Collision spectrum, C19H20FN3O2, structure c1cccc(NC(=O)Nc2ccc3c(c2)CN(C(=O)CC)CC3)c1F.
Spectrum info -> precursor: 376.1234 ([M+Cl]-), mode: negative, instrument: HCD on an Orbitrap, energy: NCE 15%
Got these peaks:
110.0406 16 <C6H5FN-> | 203.1183 10 <C12H15N2O-> | 229.0976 12 <C13H13N2O2-> | 340.1465 100 <C19H19FN3O2-> | 376.1230 16
